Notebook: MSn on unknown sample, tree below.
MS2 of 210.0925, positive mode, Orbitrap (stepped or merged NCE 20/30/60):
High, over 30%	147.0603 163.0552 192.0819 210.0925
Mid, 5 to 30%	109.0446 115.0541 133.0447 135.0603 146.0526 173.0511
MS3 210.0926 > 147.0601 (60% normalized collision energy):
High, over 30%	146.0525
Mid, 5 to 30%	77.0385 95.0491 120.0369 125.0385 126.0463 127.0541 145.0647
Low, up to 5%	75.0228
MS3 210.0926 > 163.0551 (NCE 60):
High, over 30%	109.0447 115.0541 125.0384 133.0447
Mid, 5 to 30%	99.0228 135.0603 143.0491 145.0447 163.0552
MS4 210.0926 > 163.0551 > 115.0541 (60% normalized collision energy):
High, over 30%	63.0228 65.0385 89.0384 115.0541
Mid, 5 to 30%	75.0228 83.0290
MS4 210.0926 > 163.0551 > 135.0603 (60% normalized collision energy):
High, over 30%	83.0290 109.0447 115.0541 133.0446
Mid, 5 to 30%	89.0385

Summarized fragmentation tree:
C11H13FNO2+ -(CH5NO2)-> C10H8F+
C11H13FNO2+ -(CH5NO)-> C10H8FO+ -(CHFO)-> C9H7+
C11H13FNO2+ -(CH5NO)-> C10H8FO+ -(CO)-> C9H8F+
The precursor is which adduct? [M+H]+
Identify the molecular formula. C11H12FNO2
Give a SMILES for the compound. O=C(O)C1CNCC1c1cccc(F)c1
